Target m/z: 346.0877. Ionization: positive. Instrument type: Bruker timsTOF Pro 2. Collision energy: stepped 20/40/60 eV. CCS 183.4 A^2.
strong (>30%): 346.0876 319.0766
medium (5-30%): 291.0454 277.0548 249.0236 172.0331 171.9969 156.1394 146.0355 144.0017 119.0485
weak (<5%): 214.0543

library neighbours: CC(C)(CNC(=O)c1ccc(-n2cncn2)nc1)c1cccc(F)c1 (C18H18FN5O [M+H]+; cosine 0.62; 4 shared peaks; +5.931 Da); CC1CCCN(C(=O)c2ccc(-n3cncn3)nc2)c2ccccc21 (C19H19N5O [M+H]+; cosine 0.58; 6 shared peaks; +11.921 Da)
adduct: [M+H]+
formula: C16H13ClFN5O
fragments: 277.0548 C14H11ClFN2O+; 249.0236 C12H7ClFN2O+; 172.0331 C8H8ClFN+; 171.9969 C7H4ClFNO+; 144.0017 C6H4ClFN+
smiles: CCN(C(=O)c1ccnc(-n2cncn2)c1)c1ccc(Cl)cc1F
name: N-(4-chloro-2-fluorophenyl)-N-ethyl-2-(1H-1,2,4-triazol-1-yl)pyridine-4-carboxamide
